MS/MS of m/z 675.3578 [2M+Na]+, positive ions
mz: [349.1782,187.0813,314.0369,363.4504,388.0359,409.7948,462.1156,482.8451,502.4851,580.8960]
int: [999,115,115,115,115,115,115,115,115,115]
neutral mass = 326.1855
formula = C17H22N6O
instrument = Bruker timsTOF Pro 2
collision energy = 40 eV
ccs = 255.2
